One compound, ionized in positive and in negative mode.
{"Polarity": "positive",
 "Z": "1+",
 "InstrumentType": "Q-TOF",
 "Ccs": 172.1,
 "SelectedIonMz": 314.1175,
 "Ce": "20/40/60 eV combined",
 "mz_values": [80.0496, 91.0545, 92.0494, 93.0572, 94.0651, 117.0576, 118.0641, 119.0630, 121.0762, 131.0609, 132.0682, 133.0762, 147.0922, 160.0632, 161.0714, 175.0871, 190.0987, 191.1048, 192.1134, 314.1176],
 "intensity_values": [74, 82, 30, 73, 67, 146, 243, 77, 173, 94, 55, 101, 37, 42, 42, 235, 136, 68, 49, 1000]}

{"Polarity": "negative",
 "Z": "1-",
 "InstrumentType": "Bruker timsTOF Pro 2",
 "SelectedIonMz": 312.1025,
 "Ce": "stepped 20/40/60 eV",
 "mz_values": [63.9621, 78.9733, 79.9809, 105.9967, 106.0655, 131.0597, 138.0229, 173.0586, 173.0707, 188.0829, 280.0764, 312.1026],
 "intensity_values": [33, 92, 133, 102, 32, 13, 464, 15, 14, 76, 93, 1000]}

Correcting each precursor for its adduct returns 313.1102 from 314.1175 as [M+H]+, 313.1098 from 312.1025 as [M-H]-.
1. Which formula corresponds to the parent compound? C13H19N3O4S
2. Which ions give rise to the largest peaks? from the [M-H]- precursor, 280.0764 C12H14N3O3S-; 138.0229 C3H8NO3S-; 105.9967 C2H4NO2S-; 79.9809 H2NO2S-; 78.9733 HNO2S-
3. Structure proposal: COCCS(=O)(=O)NC1CC(=O)N(C)C1c1cccnc1
